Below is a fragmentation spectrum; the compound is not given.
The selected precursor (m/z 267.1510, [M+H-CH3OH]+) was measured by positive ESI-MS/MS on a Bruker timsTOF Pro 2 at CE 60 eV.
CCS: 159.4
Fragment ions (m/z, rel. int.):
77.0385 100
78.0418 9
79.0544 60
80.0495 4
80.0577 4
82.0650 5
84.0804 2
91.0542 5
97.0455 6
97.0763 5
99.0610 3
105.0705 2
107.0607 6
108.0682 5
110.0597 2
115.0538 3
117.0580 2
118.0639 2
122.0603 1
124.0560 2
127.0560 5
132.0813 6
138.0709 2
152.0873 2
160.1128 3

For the [M+H-CH3OH]+ case the neutral comes to 267.1510 + 31.0189 = 298.1699 Da.
My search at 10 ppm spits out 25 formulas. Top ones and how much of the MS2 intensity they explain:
C17H27ClO2 -0.1 ppm, 70%
C16H27O3P +0.5 ppm, 73%
C15H23FN2O3 +2.2 ppm, 98%
C15H26N2O2S -5.2 ppm, 89%
C18H22N2O2 +6.1 ppm, 89%
The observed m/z 97.0455 matches C6H6F+, which is contained in C15H23FN2O3 and absent from C18H22N2O2.
C15H23FN2O3 (+2.2 ppm, RDBE 5) gives the best fit to the product ions.
Working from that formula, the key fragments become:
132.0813 C9H10N+, loss of C5H10FNO2
107.0607 C6H7N2+, loss of C8H13FO2
97.0763 C5H9N2+, loss of C9H11FO2
97.0455 C6H6F+, loss of C8H14N2O2
91.0542 C7H7+, loss of C7H13FN2O2
79.0544 C6H7+, loss of C8H13FN2O2
77.0385 C6H5+, loss of C8H15FN2O2
The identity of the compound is CNC(=O)C1(COC)CCCN1C(=O)C(F)=C1CCCC1, formula C15H23FN2O3.
